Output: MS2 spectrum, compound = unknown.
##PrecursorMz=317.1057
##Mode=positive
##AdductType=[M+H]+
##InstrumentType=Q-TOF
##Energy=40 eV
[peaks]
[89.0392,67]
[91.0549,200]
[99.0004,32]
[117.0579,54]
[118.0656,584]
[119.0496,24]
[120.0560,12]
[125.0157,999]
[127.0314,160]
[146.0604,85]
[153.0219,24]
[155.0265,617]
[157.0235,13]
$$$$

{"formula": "C17H17ClN2O2", "smiles": "COc1c(Cl)cccc1CNC(=O)C1CCc2cccnc21"}
